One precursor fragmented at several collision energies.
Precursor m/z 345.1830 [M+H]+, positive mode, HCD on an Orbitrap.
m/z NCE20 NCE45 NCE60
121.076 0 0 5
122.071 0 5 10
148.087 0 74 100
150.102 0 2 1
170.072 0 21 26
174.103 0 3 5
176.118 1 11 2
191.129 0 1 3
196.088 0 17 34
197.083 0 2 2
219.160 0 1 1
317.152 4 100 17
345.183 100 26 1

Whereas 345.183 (C17H22FN6O+) is the most intense fragment under gentle conditions, 148.087 (C8H10N3+) prevails under harsh ones.
Q: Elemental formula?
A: C17H21FN6O
Q: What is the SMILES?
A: Cc1nc(N2CCN(c3cc(C4CCC4)ncn3)CC2)[nH]c(=O)c1F
